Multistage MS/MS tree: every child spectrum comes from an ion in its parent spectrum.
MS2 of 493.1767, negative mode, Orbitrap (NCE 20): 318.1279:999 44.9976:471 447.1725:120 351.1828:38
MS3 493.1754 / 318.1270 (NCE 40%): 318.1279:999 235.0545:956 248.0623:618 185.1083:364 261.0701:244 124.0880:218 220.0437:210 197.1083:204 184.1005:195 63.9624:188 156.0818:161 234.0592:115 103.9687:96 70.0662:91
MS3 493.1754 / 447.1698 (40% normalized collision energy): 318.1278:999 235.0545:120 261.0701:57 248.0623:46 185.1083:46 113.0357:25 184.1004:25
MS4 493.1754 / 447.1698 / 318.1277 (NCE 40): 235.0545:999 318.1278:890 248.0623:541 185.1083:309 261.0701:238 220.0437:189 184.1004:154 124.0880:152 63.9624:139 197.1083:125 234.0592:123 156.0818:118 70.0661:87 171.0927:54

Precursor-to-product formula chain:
C22H29N4O7S-, minus C6H9NO5 gives C16H20N3O2S-
C22H29N4O7S-, minus CH2O2 gives C21H27N4O5S-, minus C5H7NO3 gives C16H20N3O2S-
Adduct	[M+HCOO]-
Formula	C21H28N4O5S
Name	METHYL N-({4-[4-METHYL-5-(4-METHYLPHENYL)-1,1-DIOXIDO-3-ISOTHIAZOLYL]-1,4-DIAZEPAN-1-YL}CARBONYL)ALANINATE
Smiles	COC(=O)C(C)NC(=O)N1CCCN(C2=NS(=O)(=O)C(c3ccc(C)cc3)=C2C)CC1
